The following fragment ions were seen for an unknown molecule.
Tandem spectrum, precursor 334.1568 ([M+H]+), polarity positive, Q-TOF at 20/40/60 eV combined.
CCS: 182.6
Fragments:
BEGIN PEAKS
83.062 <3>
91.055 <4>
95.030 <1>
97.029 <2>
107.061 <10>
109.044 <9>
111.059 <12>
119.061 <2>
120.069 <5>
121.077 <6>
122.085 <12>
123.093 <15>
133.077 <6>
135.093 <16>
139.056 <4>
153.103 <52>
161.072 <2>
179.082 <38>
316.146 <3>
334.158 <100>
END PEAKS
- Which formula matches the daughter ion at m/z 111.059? C7H8F+
- Which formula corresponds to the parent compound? C17H20FN3O3
- Functional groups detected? amide; alcohol; benzene ring; imidazole; aryl fluoride
- Enter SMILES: Cn1ccnc1C1OCCC1C(=O)NCc1ccc(CO)c(F)c1
